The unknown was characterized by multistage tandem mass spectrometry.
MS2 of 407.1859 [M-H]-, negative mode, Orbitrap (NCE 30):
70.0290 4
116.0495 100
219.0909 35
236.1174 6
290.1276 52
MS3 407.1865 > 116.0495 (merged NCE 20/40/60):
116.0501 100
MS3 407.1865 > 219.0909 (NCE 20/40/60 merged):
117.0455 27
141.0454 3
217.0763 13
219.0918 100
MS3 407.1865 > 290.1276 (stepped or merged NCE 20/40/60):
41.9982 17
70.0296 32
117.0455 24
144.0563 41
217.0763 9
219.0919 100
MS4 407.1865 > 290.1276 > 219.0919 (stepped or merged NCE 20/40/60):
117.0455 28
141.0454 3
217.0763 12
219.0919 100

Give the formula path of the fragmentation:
C26H23N4O- -(C8H7N)-> C18H16N3O- -(C3H5NO)-> C15H11N2-
Give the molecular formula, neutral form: C26H24N4O. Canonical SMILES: N(C(=O)CCn1ccc2ccccc21)C(Cc1ccccc1)c1nc2ccccc2[nH]1.
